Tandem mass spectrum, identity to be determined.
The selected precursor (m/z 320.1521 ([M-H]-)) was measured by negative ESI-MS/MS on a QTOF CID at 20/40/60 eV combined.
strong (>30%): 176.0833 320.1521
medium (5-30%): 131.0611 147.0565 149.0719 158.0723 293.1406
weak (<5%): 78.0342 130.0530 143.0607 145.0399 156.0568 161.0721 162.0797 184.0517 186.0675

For [M-H]- the neutral molecule weighs 320.1521 + 1.0073 = 321.1594.
10 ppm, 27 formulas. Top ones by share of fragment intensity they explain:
C18H19N5O +1.3 ppm, 96%
C15H20FN5O2 -2.3 ppm, 91%
C16H24N3O2P -3.9 ppm, 88%
C17H24ClN3O -4.4 ppm, 84%
C15H23N5OS -9.2 ppm, 90%
The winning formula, C18H19N5O, shows a +1.3 ppm deviation and RDBE 12.
What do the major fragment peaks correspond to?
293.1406 C17H17N4O-, loss of hydrogen cyanide (CHN)
176.0833 C9H10N3O-, loss of C9H8N2
158.0723 C9H8N3-, loss of C9H10N2O
149.0719 C8H9N2O-, loss of C10H9N3
131.0611 C8H7N2-, loss of C10H11N3O
Fragment-to-structure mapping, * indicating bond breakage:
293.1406 *c1c(CC)c(CC)nn(CCc2nc3ccccc3[nH]2)c1=O
176.0833 *n1nc(CC)c(CC)c(C#N)c1=O
149.0719 *c1c(CC)c(CC)nn(*)c1=O
131.0611 *Cc1nc2ccccc2[nH]1
Compound: CCc1nn(CCc2nc3ccccc3[nH]2)c(=O)c(C#N)c1CC; Formula: C18H19N5O
